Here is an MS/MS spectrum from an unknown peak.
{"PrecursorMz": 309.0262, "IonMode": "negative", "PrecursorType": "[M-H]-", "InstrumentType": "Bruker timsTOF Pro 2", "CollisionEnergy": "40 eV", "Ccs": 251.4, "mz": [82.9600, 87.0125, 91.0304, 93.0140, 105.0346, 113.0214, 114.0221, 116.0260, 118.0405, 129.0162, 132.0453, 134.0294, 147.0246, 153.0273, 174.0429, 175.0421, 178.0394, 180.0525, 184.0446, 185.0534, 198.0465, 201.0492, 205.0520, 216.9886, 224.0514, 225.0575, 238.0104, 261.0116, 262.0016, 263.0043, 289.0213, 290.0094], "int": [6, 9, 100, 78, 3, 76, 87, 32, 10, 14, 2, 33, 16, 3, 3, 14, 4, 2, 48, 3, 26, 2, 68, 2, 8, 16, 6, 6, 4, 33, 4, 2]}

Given [M-H]-, one obtains M = 309.0262 + 1.0073 = 310.0335 Da.
Mass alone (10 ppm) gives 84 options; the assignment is C12H8F2N4O2S, error -0.4 ppm, RDBE 10.
Consistent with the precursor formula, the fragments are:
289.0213 C12H6FN4O2S-, loss of hydrogen fluoride (FH)
118.0405 C6H4N3-, loss of C6H3F2NO2S
116.0260 C6H2N3-, loss of C6H5F2NO2S
113.0214 C6H3F2-, loss of C6H4N4O2S
93.0140 C6H2F-, loss of C6H5FN4O2S
For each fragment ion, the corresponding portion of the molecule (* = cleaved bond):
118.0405 *c1nc2ccccn2n1
116.0260 *c1nc2ccccn2n1
113.0214 *c1c(F)cccc1F
The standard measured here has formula C12H8F2N4O2S and structure O=S(=O)(Nc1nc2ccccn2n1)c1c(F)cccc1F.
